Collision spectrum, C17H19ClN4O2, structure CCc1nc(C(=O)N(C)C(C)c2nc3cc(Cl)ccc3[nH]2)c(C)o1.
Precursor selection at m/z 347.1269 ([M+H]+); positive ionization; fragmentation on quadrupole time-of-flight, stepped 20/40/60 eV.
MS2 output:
+++, 30-100%	179.038 [C9H8ClN2+]
++, 5-30%	126.011, 138.055 [C7H8NO2+], 143.061 [C9H7N2+], 144.068 [C9H8N2+]
+, 0-5%	99.000, 169.098 [C8H13N2O2+]
